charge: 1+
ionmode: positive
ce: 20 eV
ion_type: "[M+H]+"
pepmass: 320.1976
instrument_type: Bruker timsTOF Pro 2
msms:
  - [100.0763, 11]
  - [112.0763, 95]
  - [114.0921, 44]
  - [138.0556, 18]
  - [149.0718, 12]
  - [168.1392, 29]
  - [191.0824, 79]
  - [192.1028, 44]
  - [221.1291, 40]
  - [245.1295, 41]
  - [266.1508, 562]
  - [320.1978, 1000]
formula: C17H25N3O3
smiles: Oc1cc(C)cc(C(=O)N(CC2CC2)CC2CN(C)CCO2)n1
